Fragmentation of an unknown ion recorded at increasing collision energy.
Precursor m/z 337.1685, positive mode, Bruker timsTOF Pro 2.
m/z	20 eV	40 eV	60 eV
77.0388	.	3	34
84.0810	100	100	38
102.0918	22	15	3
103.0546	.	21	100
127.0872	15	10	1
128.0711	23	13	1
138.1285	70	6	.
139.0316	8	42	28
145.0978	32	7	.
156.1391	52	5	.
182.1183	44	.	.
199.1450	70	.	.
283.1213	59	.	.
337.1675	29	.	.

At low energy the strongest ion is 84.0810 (C5H10N+), but at high energy 103.0546 (C8H7+) outgrows it.
ADDUCT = [M+H]+
FORMULA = C18H25ClN2O2
NAME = N-[1-(3-chlorophenyl)ethyl]-4-(cyclopropylmethoxy)piperidine-1-carboxamide
SMILES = CC(NC(=O)N1CCC(OCC2CC2)CC1)c1cccc(Cl)c1
